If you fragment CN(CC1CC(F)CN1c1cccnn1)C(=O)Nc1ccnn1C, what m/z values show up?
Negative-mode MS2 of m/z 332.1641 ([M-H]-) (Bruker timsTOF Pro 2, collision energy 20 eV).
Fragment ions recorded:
[94.040, 35]
[96.056, 29]
[108.056, 8]
[120.056, 3]
[153.078, 19]
[189.114, 20]
[209.119, 6]
[312.158, 100]
[332.164, 38]
CCS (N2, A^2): 183.0
